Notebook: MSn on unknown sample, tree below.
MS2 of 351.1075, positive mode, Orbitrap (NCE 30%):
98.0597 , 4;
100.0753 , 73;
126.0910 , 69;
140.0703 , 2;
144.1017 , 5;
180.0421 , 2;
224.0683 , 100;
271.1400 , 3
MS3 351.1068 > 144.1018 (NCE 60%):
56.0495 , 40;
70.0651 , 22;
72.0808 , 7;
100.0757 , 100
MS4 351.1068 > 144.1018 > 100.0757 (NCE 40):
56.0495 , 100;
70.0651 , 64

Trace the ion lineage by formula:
C11H20N4O7P+ -(C4H6N3O5P)-> C7H14NO2+ -(C2H4O)-> C5H10NO+
- Ion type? [M+H]+
- Elemental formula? C11H19N4O7P
- What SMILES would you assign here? O=P(O)(O)OC(CN1CCOCC1)Cn1c([N+](=O)[O-])cnc1C
- Common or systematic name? Dextrorotation nimorazole phosphate ester
